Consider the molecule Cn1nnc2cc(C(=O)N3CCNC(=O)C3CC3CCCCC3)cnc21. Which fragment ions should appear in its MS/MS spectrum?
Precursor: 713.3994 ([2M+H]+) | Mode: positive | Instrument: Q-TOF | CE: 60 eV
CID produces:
329.209 (100, C17H25N6O+), 204.089 (97, C9H10N5O+), 176.083 (36), 357.203 (13, C18H25N6O2+), 133.040 (11, C7H5N2O+), 126.128 (10, C8H16N+), 161.047 (4, C7H5N4O+), 311.198 (3, C17H23N6+), 152.145 (2, C10H18N+), 312.181 (2, C17H22N5O+)
Collision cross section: 265.1
